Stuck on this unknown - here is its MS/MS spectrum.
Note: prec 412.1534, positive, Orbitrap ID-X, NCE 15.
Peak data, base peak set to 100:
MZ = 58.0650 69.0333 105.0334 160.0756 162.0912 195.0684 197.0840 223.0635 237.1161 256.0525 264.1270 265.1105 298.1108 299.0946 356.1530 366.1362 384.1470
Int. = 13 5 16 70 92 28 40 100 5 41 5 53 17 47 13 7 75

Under [M+H]+, neutral M equals 412.1534 - 1.0073 = 411.1461 Da.
Elemental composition C21H22ClN5O2 (-0.2 ppm, RDBE 13), picked from 75 formulas within 5 ppm.
My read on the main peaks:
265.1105 C14H18ClN2O+, loss of C7H5N3O
237.1161 C13H18ClN2+, loss of C8H5N3O2
223.0635 C11H12ClN2O+, loss of C10H11N3O
197.0840 C10H14ClN2+, loss of C11H9N3O2
195.0684 C10H12ClN2+, loss of C11H11N3O2
69.0333 C4H5O+, loss of C17H18ClN5O
58.0650 C3H8N+, loss of C18H15ClN4O2
Assigned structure CCC(C(=O)N1CCN(c2cccc(Cl)c2)CC1)n1nnc2ccccc2c1=O; molecular formula C21H22ClN5O2.
Isomers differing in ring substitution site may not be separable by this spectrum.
